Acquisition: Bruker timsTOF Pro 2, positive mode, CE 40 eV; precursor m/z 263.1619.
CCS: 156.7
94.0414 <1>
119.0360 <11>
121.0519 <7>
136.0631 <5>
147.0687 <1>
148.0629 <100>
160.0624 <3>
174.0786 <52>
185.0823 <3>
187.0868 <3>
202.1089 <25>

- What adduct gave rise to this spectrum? [M+H]+
- Formula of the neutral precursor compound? C12H18N6O
- Label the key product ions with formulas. 202.1089 C10H12N5+; 174.0786 C8H8N5+; 148.0629 C6H6N5+
- Motif-indicating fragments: 136.0631 = protonated adenine
- Candidate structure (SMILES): OCCNC1CCN(c2ncnc3nc[nH]c23)CC1
